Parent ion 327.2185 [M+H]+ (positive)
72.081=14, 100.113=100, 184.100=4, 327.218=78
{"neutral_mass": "326.2107", "candidate_formulas": "C11H28ClFN8 (+0.8 ppm), C19H26N4O (+1.7 ppm), C11H30N6O3S (+3.7 ppm); 21 CHNOPSFCl formulas within 10 ppm", "formula": "C19H26N4O", "smiles": "CCN(CC)CCn1cc(NC(=O)C2CCc3ccccc32)cn1", "instrument": "Bruker timsTOF Pro 2", "collision_energy": "20/40/60 eV combined", "ccs": "189.6"}
